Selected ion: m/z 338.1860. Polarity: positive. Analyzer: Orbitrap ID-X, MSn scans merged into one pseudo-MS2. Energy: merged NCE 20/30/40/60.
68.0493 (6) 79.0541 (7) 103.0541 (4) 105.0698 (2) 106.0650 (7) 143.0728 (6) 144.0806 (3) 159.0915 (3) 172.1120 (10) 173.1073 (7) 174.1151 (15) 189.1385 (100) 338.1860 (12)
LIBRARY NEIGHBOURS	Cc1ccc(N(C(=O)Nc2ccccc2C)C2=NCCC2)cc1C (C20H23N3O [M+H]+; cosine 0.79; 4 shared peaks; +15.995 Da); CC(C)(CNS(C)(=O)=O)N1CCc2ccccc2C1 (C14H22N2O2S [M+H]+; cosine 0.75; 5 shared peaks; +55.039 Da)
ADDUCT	[M+H]+
CANDIDATE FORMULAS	C20H23N3O2 (-0.9 ppm), C15H24ClN7 (+1.6 ppm), C12H25ClFN7O (-1.8 ppm); 14 CHNOPSFCl formulas within 5 ppm
FORMULA	C20H23N3O2
PRECURSOR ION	C20H24N3O2+
SMILES	N(C(=O)N(C1=NCCC1)c1ccc(CC)cc1)c1ccccc1OC
